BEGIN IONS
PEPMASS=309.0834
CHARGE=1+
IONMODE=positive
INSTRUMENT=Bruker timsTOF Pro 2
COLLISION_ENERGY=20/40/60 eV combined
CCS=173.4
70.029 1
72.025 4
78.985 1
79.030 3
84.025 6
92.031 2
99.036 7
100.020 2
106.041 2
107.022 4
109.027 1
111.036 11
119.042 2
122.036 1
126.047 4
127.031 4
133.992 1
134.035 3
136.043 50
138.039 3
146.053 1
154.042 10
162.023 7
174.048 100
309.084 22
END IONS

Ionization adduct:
[M+H]+
Neutral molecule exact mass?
308.0755
Formulas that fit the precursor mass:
C10H14F2N4O3S (+2.1 ppm), C14H22Cl2OS (-2.3 ppm), C11H21N2O2PS2 (-6.8 ppm); 69 CHNOPSFCl formulas within 10 ppm
Provide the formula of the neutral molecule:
C10H14F2N4O3S
Product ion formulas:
174.048 C6H6F2N3O+, 136.043 C4H10NO2S+, 111.036 C5H4FN2+
Structural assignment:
O=C(Nc1cnn(CC(F)F)c1)N1CCS(=O)(=O)CC1
Assigned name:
N-[1-(2,2-difluoroethyl)-1H-pyrazol-4-yl]-1,1-dioxo-1lambda6-thiomorpholine-4-carboxamide
